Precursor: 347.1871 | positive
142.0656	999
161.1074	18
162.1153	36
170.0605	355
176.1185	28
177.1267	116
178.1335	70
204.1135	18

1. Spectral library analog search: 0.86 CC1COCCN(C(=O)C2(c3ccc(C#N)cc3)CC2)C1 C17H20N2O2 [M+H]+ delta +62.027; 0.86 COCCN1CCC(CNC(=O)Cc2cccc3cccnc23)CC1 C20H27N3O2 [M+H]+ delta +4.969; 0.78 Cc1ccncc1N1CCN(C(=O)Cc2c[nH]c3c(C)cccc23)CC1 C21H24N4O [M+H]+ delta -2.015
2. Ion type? [M+H]+
3. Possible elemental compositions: C15H27ClF4N2 (-0.2 ppm), C21H22N4O (+1.3 ppm), C19H27N2O2P (-3.4 ppm), C20H27ClN2O (-4.0 ppm), C16H22F4N4 (+5.1 ppm); 44 CHNOPSFCl formulas within 10 ppm
4. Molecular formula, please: C21H22N4O
5. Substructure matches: amide, benzene ring, pyridine, pyrrolidine
6. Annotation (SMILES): c12ncccc1cccc2CC(=O)NCc1ccnc(N2CCCC2)c1
7. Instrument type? Bruker timsTOF Pro 2
8. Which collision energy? 40 eV
9. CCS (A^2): 183.3
